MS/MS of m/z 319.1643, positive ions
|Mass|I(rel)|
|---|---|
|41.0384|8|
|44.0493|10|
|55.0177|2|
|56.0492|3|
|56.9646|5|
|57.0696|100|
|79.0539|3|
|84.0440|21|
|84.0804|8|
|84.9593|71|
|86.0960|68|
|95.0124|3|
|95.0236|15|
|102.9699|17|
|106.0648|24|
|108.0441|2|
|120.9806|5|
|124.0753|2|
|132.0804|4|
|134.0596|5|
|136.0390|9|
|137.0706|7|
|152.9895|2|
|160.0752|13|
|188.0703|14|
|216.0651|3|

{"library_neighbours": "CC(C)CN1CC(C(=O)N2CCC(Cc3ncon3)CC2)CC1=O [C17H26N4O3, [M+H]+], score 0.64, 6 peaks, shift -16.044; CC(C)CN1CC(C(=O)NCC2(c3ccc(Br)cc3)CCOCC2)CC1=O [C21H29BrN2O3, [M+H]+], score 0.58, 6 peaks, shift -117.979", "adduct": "[M+H]+", "formula": "C17H22N2O4", "rdbe": "8", "smiles": "Cc1ccc(NC(=O)C2CC(=O)N(CC(C)C)C2)cc1C(=O)O", "instrument": "Orbitrap ID-X", "collision_energy": "60% (normalized)"}
